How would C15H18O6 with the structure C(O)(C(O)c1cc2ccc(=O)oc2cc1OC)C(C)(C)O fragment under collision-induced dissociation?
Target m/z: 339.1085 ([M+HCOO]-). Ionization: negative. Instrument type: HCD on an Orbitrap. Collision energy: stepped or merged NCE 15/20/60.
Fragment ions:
44.9979 (100)
161.0241 (4) "C9H5O3-"
175.0396 (6) "C10H7O3-"
189.0190 (7) "C10H5O4-"
203.0346 (9) "C11H7O4-"
261.0756 (24) "C14H13O5-"
339.1070 (2)
